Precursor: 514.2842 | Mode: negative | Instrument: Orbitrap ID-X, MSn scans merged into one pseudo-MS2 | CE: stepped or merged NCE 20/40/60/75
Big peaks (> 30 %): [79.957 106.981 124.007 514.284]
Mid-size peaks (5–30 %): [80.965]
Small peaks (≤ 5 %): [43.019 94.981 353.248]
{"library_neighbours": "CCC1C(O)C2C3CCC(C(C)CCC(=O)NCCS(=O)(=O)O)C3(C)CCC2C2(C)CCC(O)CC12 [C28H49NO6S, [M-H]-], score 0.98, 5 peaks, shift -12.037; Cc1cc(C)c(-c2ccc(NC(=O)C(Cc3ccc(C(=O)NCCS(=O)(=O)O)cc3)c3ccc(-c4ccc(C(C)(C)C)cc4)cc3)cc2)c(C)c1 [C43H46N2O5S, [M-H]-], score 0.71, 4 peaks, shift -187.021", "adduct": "[M-H]-", "neutral_mass": "515.2917", "candidate_formulas": "C26H45NO7S (-0.4 ppm), C19H45N7O5S2 (-1.7 ppm), C26H43ClFN3O4 (-2.2 ppm), C29H45Cl2F2N (+3.4 ppm); 72 CHNOPSFCl formulas within 5 ppm", "formula": "C26H45NO7S", "fragments": "124.007 C2H6NO3S-, 106.981 C2H3O3S-, 80.965 HO3S-, 79.957 O3S-", "diagnostic_ions": "124.007 = taurine, 79.957 = SO3 radical anion", "class": "Steroids and steroid derivatives", "np_class": "Terpenoids; Steroids", "smiles": "C1CC(O)CC2CC(O)C3C(CC(O)C4(C)C(C(C)CCC(=O)NCCS(=O)(=O)O)CCC34)C12C", "name": "Taurocholic acid", "main_family": "Hominidae"}
